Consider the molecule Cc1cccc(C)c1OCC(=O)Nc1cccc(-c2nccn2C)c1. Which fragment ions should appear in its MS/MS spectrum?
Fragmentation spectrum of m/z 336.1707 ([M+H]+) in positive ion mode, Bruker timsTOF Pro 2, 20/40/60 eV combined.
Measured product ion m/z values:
145.077:6[C9H9N2+] 146.084:7 157.077:3[C10H9N2+] 173.096:15 186.103:15[C11H12N3+] 214.098:100[C12H12N3O+] 336.171:55[C20H22N3O2+]
